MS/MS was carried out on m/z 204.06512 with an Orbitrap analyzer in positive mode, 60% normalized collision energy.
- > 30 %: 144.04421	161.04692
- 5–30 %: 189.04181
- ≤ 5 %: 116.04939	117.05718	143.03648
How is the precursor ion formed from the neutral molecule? [M+H]+. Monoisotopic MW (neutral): 203.0582. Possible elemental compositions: C9H11F2NS (-0.9 ppm), C11H9NO3 (-2.0 ppm), C5H10N5O2P (+3.1 ppm); 5 CHNOPSFCl formulas within 5 ppm. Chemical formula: C11H9NO3. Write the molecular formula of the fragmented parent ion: C11H10NO3+. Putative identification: 5-methoxyisoquinoline-8-carboxylic acid. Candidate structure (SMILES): COc1ccc(C(=O)O)c2cnccc12.
